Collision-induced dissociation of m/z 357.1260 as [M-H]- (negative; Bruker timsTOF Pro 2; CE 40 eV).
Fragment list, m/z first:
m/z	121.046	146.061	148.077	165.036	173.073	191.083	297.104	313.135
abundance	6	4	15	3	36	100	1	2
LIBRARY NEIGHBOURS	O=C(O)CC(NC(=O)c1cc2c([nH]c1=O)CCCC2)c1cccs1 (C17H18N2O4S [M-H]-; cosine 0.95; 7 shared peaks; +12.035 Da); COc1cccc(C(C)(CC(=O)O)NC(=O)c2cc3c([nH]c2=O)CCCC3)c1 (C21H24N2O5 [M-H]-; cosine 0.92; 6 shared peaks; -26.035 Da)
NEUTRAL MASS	358.1329
FORMULA	C19H19FN2O4
GROUPS	carboxylic acid; amide; benzene ring; pyridine; aryl fluoride
SMILES	c1cc(F)ccc1C(CC(=O)O)NC(=O)c1cc2c([nH]c1=O)CCCC2
NAME	3-(4-fluorophenyl)-3-[(2-oxo-1,2,5,6,7,8-hexahydroquinolin-3-yl)formamido]propanoic acid
